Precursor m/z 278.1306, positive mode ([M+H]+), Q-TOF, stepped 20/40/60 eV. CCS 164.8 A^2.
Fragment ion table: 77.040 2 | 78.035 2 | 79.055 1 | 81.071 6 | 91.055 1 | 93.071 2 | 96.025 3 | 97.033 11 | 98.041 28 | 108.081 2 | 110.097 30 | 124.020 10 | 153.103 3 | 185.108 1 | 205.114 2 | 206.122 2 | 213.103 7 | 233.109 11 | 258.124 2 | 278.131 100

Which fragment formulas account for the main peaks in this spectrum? 233.109 C13H14FN2O+; 124.020 C6H3FNO+; 110.097 C7H12N+; 98.041 C5H5FN+; 97.033 C5H4FN+; 96.025 C5H3FN+; 81.071 C6H9+
Give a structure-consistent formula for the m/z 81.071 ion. C6H9+
What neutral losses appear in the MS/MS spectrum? CH3NO (formamide (or NH3 + CO)) to 233.109
Empirical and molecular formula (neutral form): C14H16FN3O2
Unsaturation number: 8
Moieties: amide; pyridine; pyrrolidine; aryl fluoride
Translate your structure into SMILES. O=C(c1ccncc1F)N1CC2CCCC2C1C(N)=O
